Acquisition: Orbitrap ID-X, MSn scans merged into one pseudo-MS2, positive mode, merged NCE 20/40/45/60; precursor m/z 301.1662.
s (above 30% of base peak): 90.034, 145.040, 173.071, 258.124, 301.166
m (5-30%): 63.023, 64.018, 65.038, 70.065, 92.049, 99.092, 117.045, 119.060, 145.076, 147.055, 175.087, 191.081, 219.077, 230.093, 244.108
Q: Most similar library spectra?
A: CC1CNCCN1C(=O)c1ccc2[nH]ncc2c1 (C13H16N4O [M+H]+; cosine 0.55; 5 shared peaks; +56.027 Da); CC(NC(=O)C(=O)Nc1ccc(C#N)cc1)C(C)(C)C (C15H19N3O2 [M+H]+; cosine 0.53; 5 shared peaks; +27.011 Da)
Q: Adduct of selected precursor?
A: [M+H]+
Q: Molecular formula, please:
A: C16H20N4O2
Q: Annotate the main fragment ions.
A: 258.124 C14H16N3O2+; 173.071 C10H9N2O+; 145.040 C8H5N2O+
Q: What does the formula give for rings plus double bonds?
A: 9
Q: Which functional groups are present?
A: amide; tertiary amine; benzene ring; piperazine
Q: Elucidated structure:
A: CCn1c(=O)c(C(=O)N2CCN(C)CC2)nc2ccccc21
Q: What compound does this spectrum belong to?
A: 1-ETHYL-3-(4-METHYLPIPERAZINE-1-CARBONYL)-1,2-DIHYDROQUINOXALIN-2-ONE
